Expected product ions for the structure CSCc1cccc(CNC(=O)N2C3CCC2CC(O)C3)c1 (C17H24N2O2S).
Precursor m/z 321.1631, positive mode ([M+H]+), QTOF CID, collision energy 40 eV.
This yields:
184.0757 (20)(C12H10NO+) 128.1074 (41)(C7H14NO+) 126.0917 (17)(C7H12NO+) 110.0967 (39)(C7H12N+) 105.0703 (71)(C8H9+) 93.0703 (89)(C7H9+) 91.0543 (23)(C7H7+) 68.0497 (100)(C4H6N+)
CCS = 177.9
